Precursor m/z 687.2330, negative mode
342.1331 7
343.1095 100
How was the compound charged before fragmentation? [2M-H]-
Best-fit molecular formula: C18H20N2O3S
Degrees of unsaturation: 10
Instrument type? Bruker timsTOF Pro 2
CE: 20 eV
Collision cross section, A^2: 290.2
